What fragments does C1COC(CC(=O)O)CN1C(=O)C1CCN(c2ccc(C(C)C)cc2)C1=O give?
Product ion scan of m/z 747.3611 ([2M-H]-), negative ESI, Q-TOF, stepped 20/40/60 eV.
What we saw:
144.0667 42 C6H10NO3-
202.1235 5 C13H16NO-
329.1881 3 C19H25N2O3-
373.1763 100 C20H25N2O5-
